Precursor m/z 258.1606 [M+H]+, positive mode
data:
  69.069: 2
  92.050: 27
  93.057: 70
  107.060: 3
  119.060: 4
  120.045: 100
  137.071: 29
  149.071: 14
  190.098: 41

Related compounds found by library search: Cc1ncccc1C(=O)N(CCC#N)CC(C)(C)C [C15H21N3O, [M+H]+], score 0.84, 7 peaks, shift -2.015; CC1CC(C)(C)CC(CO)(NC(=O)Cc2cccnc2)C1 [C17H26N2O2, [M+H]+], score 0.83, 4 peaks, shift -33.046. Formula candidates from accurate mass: C15H19N3O (+2.0 ppm), C12H20FN3O2 (-2.5 ppm), C13H24NO2P (-4.4 ppm); 8 CHNOPSFCl formulas within 10 ppm. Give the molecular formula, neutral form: C15H19N3O. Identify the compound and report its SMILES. CC(C1CC1)N(CCC#N)C(=O)Cc1cccnc1. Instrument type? Bruker timsTOF Pro 2. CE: 40 eV. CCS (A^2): 162.2.
